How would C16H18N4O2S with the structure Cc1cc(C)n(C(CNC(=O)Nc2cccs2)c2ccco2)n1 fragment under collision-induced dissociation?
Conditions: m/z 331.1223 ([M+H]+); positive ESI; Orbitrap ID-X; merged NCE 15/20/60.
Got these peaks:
44.0129	30	CH2NO+
65.0382	26	C5H5+
67.0414	88
67.0539	201	C5H7+
68.0491	20
80.0491	44	C5H6N+
82.0648	273	C5H8N+
83.0488	79	C5H7O+
97.0758	43	C5H9N2+
100.0212	353	C4H6NS+
108.0441	46	C6H6NO+
110.0598	516	C6H8NO+
136.0392	58	C7H6NO2+
153.0115	136	C6H5N2OS+
167.0273	37	C7H7N2OS+
235.0535	999	C11H11N2O2S+
331.1221	77	C16H19N4O2S+
